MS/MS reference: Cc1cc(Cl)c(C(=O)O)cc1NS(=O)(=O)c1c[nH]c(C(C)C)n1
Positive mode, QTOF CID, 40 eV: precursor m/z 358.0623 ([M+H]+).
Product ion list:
strong (>30%): 140.0268 [C7H7ClN+] 168.0220 [C6H6N3OS+] 185.0245
medium (5-30%): 70.0651 139.0187 150.0554 [C8H8NO2+] 167.0139 173.0385 184.0168
